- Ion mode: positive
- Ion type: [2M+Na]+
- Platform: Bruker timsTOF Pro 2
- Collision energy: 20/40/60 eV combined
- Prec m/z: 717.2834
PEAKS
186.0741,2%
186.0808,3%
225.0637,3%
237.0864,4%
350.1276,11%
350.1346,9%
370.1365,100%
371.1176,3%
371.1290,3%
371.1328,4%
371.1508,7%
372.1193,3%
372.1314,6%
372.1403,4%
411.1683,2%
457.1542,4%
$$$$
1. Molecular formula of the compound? C18H22FN3OS
2. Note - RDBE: 9
3. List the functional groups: amide; tertiary amine; pyridine; pyrrolidine; thiophene
4. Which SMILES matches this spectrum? O=C(CCc1ccccn1)NCC1CC(F)CN1Cc1cccs1
